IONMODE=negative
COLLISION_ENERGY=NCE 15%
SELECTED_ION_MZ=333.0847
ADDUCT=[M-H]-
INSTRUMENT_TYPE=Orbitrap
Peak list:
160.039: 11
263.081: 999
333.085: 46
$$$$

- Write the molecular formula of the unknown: C17H13F3N2O2
- What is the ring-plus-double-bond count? 11
- Substructures: amide, alcohol, nitrile, benzene ring, trifluoromethyl
- Assigned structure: c1(C#N)cccc(C(=O)NCC(O)(c2ccccc2)C(F)(F)F)c1
